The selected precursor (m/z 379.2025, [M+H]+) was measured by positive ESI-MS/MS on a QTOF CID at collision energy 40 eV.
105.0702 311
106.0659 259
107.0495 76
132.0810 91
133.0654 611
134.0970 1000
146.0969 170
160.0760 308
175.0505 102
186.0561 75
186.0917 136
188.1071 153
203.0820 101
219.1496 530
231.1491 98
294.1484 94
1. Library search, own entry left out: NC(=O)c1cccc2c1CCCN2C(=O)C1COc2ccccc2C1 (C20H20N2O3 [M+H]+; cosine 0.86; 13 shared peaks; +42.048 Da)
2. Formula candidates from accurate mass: C23H26N2O3 (+2.3 ppm), C20H27F5O (-7.9 ppm), C16H31N2O6P (+8.6 ppm), C21H25F3N2O (+8.8 ppm); 62 CHNOPSFCl formulas within 10 ppm
3. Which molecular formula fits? C23H26N2O3
4. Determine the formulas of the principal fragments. 219.1496 C13H19N2O+, 134.0970 C9H12N+, 133.0654 C9H9O+
5. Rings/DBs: 12
6. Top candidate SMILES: CC(C)NC(=O)c1cccc2c1CCCN2C(=O)C1COc2ccccc2C1
